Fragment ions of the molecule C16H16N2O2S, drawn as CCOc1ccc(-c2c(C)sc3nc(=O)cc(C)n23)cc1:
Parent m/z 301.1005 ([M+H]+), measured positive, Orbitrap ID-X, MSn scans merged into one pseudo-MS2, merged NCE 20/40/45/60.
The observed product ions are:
67.018|49,95.049|36,103.054|47,131.049|102,132.057|144,160.089|157,165.037|64,175.009|51,190.032|78,207.059|52,243.059|35,301.101|999
